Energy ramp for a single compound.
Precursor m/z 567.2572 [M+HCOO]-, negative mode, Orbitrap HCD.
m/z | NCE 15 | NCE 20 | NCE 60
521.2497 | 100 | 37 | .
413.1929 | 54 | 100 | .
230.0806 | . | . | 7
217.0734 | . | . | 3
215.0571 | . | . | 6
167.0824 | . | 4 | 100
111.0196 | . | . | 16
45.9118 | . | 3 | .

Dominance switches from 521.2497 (C27H33N6O5-) to 167.0824 (C8H11N2O2-) across the collision energy range.
1. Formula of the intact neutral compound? C27H34N6O5
2. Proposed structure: COc1cc2nc(N3CCN(C(=O)OCc4ccccc4)C(C(=O)NC(C)(C)C)C3)nc(N)c2cc1OC
